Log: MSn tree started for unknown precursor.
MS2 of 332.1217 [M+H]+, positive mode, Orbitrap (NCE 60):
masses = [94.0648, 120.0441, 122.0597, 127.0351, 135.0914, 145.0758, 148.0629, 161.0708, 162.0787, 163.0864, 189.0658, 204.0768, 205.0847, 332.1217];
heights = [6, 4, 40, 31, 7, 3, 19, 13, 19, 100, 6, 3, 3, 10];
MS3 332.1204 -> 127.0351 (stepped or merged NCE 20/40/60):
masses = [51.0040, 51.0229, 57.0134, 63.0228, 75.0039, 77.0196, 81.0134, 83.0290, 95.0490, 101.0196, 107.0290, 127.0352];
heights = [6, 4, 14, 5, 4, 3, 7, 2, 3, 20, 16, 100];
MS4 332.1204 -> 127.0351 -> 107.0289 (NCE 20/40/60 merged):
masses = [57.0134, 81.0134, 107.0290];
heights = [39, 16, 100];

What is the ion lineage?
C17H16F2N3O2+ -(C10H11N3O2)-> C7H5F2+ -(FH)-> C7H4F+
Q: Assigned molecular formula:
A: C17H15F2N3O2
Q: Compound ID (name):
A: N-[(3,5-DIFLUOROPHENYL)METHYL]-1,5-DIMETHYL-4-OXO-1H,4H,5H-PYRROLO[3,2-C]PYRIDINE-2-CARBOXAMIDE
Q: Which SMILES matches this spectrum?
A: Cn1ccc2c(cc(C(=O)NCc3cc(F)cc(F)c3)n2C)c1=O
